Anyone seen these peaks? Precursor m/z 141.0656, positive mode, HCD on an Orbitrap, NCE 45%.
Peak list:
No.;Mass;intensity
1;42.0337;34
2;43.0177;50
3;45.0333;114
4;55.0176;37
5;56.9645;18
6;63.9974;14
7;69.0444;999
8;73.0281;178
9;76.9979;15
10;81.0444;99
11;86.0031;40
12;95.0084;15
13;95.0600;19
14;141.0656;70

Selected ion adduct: [M+H]+
Which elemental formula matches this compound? C6H8N2O2
What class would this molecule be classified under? Organoheterocyclic compounds > Azoles
Predicted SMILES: O=C(O)CCn1ccnc1
